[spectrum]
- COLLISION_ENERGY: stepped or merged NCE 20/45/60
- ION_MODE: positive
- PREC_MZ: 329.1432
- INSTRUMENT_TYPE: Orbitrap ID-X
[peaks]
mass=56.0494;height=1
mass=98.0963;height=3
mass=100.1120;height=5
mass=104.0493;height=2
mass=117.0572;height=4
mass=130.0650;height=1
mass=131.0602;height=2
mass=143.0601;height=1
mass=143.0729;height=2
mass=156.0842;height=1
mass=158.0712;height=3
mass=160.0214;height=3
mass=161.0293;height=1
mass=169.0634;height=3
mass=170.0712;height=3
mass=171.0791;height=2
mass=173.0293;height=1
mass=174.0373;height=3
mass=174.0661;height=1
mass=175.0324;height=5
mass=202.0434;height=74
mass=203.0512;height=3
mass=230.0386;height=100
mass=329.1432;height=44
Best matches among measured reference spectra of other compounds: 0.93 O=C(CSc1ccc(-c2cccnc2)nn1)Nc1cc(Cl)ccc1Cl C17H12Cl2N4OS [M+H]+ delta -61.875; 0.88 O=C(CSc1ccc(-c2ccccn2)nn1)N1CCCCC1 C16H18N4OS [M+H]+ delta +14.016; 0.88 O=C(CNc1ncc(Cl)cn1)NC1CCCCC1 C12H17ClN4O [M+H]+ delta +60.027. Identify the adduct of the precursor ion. [M+H]+. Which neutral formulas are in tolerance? C17H20N4OS (+0.4 ppm), C12H23F2N2O4P (-1.3 ppm), C16H22ClFN2O2 (+1.6 ppm), C14H27ClFO3P (-3.4 ppm), C14H18F2N4O3 (+3.7 ppm); 22 CHNOPSFCl formulas within 5 ppm. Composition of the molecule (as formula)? C17H20N4OS. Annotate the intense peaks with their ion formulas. 230.0386 C11H8N3OS+; 202.0434 C10H8N3S+; 100.1120 C6H14N+. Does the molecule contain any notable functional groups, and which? amide; thioether; pyridine; piperidine. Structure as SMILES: CC1CCN(C(=O)CSc2ccc(-c3cccnc3)nn2)CC1.
